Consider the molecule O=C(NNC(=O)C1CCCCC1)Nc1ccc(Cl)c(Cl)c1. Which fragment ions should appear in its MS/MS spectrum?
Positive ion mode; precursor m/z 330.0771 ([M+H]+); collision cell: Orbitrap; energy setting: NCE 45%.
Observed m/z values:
[55.054, 31] [70.065, 3] [83.085, 100] [88.075, 5] [106.086, 3]
[143.118, 58] [161.987, 17] [169.097, 9]
